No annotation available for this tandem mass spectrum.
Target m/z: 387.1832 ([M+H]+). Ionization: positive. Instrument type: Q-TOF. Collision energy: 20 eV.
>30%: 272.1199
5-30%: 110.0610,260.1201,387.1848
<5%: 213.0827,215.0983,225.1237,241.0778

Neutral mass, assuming [M+H]+: 387.1832 - 1.0073 = 386.1759 Da.
91 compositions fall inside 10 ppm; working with C20H23FN4O3 (+1.3 ppm; RDBE 11).
Fragments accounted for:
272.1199 C15H15FN3O+, loss of C5H9NO2
260.1201 C14H15FN3O+, loss of C6H9NO2
241.0778 C14H10FN2O+, loss of C6H14N2O2
Substructure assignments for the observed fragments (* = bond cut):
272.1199 *CC1CC(=O)N(C)C1c1cnn(-c2ccc(F)cc2)c1
260.1201 *C1CC(=O)N(C)C1c1cnn(-c2ccc(F)cc2)c1
The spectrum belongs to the C20H23FN4O3 compound C1(C(=O)NCC2CC(=O)N(C)C2c2cnn(-c3ccc(F)cc3)c2)CCCO1.
